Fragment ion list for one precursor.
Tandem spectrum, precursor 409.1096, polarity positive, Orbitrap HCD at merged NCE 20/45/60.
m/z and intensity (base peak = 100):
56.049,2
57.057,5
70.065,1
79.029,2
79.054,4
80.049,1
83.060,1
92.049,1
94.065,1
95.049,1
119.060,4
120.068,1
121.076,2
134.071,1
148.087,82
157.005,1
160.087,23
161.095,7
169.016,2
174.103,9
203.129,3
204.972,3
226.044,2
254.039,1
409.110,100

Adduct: [M+H]+. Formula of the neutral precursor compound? C18H21ClN4O3S. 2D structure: COc1ccc(S(=O)(=O)N(C)C2CN(c3ccc(C4CC4)nn3)C2)cc1Cl.
